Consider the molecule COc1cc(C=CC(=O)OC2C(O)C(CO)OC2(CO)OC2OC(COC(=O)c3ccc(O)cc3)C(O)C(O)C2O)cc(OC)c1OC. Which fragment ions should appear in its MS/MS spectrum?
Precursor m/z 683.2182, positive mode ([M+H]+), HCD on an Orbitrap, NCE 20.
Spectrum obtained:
strong (>30%): 221.0811 383.1341
medium (5-30%): 121.0282 283.0817
weak (<5%): 139.0387
